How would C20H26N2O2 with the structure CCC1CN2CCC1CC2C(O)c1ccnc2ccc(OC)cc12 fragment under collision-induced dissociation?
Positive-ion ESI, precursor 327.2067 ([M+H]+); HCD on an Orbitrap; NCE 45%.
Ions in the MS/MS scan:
+++, >30%: 327.2071 [C20H27N2O2+] 309.1965 [C20H25N2O+] 186.0917 [C12H12NO+] 184.0759 [C12H10NO+] 172.0761 [C11H10NO+] 160.0759 [C10H10NO+] 55.0543 [C4H7+]
++, 5-30%: 281.1653 [C18H21N2O+] 253.1338 [C16H17N2O+] 227.1182 [C14H15N2O+] 198.0917 [C13H12NO+] 168.1386 [C10H18NO+] 136.1123 [C9H14N+] 110.0966 [C7H12N+] 83.0856 [C6H11+]
